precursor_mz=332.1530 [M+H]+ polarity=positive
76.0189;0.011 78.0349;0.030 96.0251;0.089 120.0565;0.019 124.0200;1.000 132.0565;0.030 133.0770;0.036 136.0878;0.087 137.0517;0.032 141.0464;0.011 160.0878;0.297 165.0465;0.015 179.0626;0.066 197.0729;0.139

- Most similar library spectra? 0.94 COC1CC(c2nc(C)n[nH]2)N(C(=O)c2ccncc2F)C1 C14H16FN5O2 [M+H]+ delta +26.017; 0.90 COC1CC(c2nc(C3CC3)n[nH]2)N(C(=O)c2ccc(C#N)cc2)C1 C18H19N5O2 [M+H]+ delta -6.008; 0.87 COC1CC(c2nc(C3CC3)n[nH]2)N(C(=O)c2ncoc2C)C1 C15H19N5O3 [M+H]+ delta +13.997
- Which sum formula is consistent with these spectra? C16H18FN5O2
- how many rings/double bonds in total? 10
- Report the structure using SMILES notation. COC1CC(c2nc(C3CC3)n[nH]2)N(C(=O)c2ccncc2F)C1
- Instrument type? Bruker timsTOF Pro 2
- CE: 40 eV
